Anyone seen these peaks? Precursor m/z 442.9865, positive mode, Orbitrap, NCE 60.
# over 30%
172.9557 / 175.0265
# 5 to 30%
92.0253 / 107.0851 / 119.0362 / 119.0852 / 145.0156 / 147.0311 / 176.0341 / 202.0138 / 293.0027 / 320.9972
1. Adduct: [M+H]+
2. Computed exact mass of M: 441.9793
3. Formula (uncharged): C17H12Cl2N2O6S
4. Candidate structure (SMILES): CS(=O)(=O)Oc1ccc2c(NC(N)=O)c(C(=O)c3ccc(Cl)cc3Cl)oc2c1
5. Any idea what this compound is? Lirimilast
